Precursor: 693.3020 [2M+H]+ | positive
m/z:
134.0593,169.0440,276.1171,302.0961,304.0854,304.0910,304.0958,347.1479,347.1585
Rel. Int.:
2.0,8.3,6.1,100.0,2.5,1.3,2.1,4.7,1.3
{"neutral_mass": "346.1463", "formula": "C17H22N4O2S", "precursor_ion": "C34H45N8O4S2+", "smiles": "CCNC(=O)c1ccc(NCc2csc(CC(=O)NC)n2)c(C)c1", "instrument": "Bruker timsTOF Pro 2", "collision_energy": "40 eV", "ccs": "247.1"}
